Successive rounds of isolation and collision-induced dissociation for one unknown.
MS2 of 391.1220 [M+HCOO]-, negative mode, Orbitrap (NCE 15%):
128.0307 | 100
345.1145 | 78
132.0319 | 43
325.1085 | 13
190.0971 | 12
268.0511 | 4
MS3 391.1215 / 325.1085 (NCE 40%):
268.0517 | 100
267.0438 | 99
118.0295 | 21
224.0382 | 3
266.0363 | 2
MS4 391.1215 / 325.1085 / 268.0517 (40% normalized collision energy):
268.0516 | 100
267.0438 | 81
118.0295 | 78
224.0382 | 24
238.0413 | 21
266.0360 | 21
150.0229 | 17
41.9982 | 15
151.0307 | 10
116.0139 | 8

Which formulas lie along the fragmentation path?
C18H17F2N4O4-, minus CH3FO2 gives C17H14FN4O2-
- what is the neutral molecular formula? C17H16F2N4O2
- Any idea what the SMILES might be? CN(C)Cc1noc2ccc(NC(=O)Nc3c(F)cccc3F)cc12
